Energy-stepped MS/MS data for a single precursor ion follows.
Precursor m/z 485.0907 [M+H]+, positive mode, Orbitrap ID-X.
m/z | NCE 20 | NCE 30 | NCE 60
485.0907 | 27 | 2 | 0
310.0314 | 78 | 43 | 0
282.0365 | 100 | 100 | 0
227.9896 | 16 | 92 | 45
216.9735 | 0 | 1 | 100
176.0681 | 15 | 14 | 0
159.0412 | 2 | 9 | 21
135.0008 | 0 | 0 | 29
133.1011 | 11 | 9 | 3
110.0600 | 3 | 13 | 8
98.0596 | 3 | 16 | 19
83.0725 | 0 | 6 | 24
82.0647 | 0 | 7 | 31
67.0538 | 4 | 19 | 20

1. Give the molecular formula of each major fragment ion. 310.0314 C12H12N3O3S2+; 282.0365 C11H12N3O2S2+; 227.9896 C7H6N3O2S2+; 176.0681 C8H9F3N+; 159.0412 C8H6F3+; 135.0008 C6H3N2S+; 110.0600 C6H8NO+; 98.0596 C5H8NO+
2. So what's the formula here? C20H19F3N4O3S2
3. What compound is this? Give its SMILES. O=C(NCc1cccc(C(F)(F)F)c1)C1CCN(S(=O)(=O)c2cccc3nsnc23)CC1
